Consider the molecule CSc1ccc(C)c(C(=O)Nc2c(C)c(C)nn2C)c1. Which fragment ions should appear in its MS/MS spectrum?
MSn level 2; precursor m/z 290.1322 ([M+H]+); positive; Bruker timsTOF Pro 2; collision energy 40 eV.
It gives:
91.056 -- 0.06
93.071 -- 0.03
97.012 -- 0.04
103.055 -- 0.03
104.063 -- 0.05
121.012 -- 0.03
122.019 -- 0.09
137.043 -- 1.00
165.038 -- 0.54
